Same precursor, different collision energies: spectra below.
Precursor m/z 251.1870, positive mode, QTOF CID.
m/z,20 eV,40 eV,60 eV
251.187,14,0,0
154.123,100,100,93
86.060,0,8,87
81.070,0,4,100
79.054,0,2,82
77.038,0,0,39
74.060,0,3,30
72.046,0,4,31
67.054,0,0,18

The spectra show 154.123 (C9H16NO+) as the strongest signal at low energy, with 81.070 (C6H9+) taking its place at high energy.
Question: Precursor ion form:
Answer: [M+H]+
Question: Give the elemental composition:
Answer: C13H22N4O
Question: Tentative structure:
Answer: Cc1nnc(CN2CCOC3CCCCC32)n1C
